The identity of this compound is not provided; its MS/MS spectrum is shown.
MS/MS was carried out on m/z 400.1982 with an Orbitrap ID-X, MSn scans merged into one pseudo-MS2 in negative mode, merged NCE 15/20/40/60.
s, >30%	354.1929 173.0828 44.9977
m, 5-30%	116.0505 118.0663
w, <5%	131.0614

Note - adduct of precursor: [M+HCOO]-. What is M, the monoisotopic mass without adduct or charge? 355.2008. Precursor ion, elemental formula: C20H26N5O4-. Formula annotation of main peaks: 354.1929 C19H24N5O2-, 173.0828 C9H9N4-, 118.0663 C8H8N-. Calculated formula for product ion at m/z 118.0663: C8H8N-. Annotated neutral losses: CH2O2 (formic acid from the adduct) to 354.1929. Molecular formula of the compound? C19H25N5O2. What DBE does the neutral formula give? 10. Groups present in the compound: amide; benzene ring. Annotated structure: C1CCC2(CCOCC2)C1NC(=O)Cn1nnc(-c2ccc(C)cc2)n1.
